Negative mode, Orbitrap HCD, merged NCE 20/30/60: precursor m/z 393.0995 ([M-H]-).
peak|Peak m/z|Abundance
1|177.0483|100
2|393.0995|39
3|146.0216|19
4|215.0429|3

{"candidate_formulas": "C15H16ClFN8O2 (-0.3 ppm), C17H28Cl2N2S2 (-0.8 ppm), C18H17F3N4OS (-1.9 ppm); 95 CHNOPSFCl formulas within 5 ppm", "formula": "C18H17F3N4OS", "rdbe": "11", "groups": "amide; pyridine; thiophene; pyrazole; trifluoromethyl", "smiles": "Cc1nn(CCNC(=O)c2ccc(C(F)(F)F)nc2)c(C)c1-c1ccsc1"}
